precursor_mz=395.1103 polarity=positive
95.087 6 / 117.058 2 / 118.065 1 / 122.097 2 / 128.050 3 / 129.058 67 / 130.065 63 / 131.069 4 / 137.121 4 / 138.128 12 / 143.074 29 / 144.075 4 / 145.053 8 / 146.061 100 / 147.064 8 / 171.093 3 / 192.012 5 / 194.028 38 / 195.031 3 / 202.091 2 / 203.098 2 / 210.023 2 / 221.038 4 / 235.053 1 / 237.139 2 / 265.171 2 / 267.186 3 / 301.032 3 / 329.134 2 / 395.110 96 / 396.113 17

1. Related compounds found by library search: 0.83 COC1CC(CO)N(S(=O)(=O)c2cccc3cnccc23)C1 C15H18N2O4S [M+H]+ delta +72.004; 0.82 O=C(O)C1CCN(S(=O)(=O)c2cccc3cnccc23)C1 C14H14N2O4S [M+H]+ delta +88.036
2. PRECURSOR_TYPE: [M+H]+
3. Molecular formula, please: C18H22N2O4S2
4. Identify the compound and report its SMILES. O=S(=O)(c1ccc2ncccc2c1)N1CCS(=O)(=O)C2(CCCCC2)C1
5. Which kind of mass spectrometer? Bruker timsTOF Pro 2
6. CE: 40 eV
7. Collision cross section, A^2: 197.4
